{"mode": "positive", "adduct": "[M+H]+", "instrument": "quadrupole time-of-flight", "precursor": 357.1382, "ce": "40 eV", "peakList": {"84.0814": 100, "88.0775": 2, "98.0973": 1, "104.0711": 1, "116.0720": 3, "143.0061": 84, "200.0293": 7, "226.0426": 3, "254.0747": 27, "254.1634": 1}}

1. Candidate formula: C17H22ClFN2O3
2. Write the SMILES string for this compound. CCN(CC(=O)O)C1CCN(C(=O)Cc2ccc(F)cc2Cl)CC1
